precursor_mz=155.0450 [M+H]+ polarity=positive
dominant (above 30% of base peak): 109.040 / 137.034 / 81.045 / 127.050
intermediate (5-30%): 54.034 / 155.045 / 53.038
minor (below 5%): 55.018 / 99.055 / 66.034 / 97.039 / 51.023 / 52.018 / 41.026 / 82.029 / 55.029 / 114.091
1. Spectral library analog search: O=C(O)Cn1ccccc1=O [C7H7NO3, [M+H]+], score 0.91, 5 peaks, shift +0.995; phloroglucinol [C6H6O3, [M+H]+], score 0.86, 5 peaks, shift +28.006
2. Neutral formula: C6H6N2O3
3. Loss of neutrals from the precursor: H2O (water) to 137.034; CH2O2 (formic acid (or H2O + CO)) to 109.040
4. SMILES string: c1(=O)[nH]nccc1CC(=O)O
5. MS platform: Orbitrap ID-X, MSn scans merged into one pseudo-MS2
6. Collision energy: stepped or merged NCE 15/20/40/60
